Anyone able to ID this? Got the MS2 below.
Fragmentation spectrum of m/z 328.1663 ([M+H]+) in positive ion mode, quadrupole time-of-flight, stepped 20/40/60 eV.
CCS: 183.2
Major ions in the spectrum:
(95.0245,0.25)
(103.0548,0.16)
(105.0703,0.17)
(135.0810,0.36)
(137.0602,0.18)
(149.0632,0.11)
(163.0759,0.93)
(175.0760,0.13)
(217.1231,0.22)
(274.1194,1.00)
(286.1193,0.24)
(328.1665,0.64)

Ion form [M+H]+; neutral M computed as 328.1663 - 1.0073 = 327.1590.
36 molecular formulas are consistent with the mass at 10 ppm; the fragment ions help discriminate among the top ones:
C11H21N9OS +0.1 ppm, 97%
C12H27Cl2N5O -0.7 ppm, 72%
C18H21N3O3 +2.2 ppm, 97%
C13H22ClN7O +4.9 ppm, 97%
C12H22N7O2P +5.4 ppm, 97%
Candidate C18H21N3O3 preferred (+2.2 ppm, RDBE 10); candidates such as C11H21N9OS achieve the same coverage only with more heteroatom kinds.
Identify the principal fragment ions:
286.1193 C15H16N3O3+, loss of C3H6
274.1194 C14H16N3O3+, loss of C4H6
163.0759 C10H11O2+, loss of C8H11N3O
135.0810 C9H11O+, loss of C9H11N3O2
95.0245 C4H3N2O+, loss of C14H19NO2
Each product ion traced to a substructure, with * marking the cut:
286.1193 *C(*)n1nccc1C(=O)NC1COc2cc(OC)ccc2C1
274.1194 *n1nccc1C(=O)NC1COc2cc(OC)ccc2C1
163.0759 *C1COc2cc(OC)ccc2C1
135.0810 *c1ccc2c(c1)OCC(*)C2
What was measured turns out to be COc1ccc2c(c1)OCC(NC(=O)c1ccnn1C1CCC1)C2, i.e. C18H21N3O3.
The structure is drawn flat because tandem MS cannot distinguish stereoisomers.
